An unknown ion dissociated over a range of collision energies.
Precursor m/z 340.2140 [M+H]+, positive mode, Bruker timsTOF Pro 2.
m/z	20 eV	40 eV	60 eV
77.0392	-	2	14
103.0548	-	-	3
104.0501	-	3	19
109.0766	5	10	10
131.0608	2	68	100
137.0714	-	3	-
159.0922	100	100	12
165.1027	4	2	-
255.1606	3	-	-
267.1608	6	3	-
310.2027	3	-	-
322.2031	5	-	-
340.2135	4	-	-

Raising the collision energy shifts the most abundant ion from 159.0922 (C10H11N2+) to 131.0608 (C8H7N2+).
Write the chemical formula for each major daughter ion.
159.0922 C10H11N2+; 131.0608 C8H7N2+; 104.0501 C7H6N+; 77.0392 C6H5+
Suggest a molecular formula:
C19H25N5O
Predicted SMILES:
CCn1nc(CNC2CCOC2c2cnn(C)c2C)c2ccccc21
So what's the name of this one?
(2R,3S)-2-(1,5-dimethyl-1H-pyrazol-4-yl)-N-[(1-ethyl-1H-indazol-3-yl)methyl]oxolan-3-amine
